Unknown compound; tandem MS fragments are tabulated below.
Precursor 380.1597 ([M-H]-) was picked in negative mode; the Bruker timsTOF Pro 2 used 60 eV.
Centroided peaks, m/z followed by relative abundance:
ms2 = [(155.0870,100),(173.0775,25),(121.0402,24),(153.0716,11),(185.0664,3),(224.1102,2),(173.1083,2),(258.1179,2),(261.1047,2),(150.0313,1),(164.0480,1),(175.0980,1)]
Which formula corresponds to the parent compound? C19H22F3N3O2
Can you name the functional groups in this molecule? amide, benzene ring, trifluoromethyl
Identify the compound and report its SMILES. Cc1cc(C)c(CC(C(=O)Nc2cc(C(N)=O)n(C)c2)C(F)(F)F)c(C)c1
